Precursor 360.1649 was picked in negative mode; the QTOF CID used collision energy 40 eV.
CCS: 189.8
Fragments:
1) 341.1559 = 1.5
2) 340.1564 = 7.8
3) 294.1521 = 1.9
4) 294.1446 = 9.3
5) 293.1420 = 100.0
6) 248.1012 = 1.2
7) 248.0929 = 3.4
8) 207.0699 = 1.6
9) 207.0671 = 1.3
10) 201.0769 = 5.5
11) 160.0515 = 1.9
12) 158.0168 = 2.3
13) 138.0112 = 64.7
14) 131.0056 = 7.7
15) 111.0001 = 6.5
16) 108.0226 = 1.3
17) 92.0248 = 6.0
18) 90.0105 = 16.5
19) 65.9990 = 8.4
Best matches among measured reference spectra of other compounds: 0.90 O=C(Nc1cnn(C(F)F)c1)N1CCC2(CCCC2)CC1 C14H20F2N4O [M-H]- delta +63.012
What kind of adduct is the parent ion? [M-H]-
Molecular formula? C18H21F2N5O
Give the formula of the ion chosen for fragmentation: C18H20F2N5O-
SMILES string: O=C(Nc1cnn(C(F)F)c1)N1CC2CN(Cc3ccccc3)CC2C1
